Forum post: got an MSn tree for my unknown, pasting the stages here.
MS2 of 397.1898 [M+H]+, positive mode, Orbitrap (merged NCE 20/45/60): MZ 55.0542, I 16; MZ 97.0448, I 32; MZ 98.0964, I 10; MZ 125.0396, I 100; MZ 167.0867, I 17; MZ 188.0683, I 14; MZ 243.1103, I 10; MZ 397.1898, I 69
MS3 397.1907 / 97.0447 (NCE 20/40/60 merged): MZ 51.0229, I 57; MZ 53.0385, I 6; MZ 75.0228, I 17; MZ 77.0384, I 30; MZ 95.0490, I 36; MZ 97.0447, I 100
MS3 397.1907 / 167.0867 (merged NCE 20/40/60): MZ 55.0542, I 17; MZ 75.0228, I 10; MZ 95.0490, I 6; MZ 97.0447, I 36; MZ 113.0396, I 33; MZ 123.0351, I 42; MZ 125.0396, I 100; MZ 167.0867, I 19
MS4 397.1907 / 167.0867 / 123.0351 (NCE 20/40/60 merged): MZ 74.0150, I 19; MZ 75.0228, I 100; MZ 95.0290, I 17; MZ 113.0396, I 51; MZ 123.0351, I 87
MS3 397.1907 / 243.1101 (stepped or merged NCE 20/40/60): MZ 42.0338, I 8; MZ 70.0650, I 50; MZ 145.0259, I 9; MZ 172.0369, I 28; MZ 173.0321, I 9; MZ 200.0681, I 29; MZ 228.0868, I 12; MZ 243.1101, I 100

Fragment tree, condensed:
C21H25F4N2O+, minus C15H19F3N2O gives C6H6F+
C21H25F4N2O+, minus C11H13F3N2 gives C10H12FO+
C21H25F4N2O+, minus C9H11FO gives C12H14F3N2+
formula: C21H24F4N2O
smiles: Fc1ccc(OCCCCN2CCN(c3cccc(C(F)(F)F)c3)CC2)cc1
name: 1-[4-(4-fluorophenoxy)butyl]-4-[3-(trifluoromethyl)phenyl]piperazine
